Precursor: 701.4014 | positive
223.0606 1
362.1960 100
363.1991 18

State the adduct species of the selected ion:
[2M+Na]+
So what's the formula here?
C19H25N5O
Peak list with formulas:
362.1960 C19H25N5NaO+
Q: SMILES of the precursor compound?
O=C(Nc1ncn(Cc2ccccc2)n1)N1CCC2CCCCC2C1
State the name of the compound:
N-(1-benzyl-1H-1,2,4-triazol-3-yl)-decahydroisoquinoline-2-carboxamide
MS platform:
Bruker timsTOF Pro 2
Collision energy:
40 eV
Collision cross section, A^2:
268.9
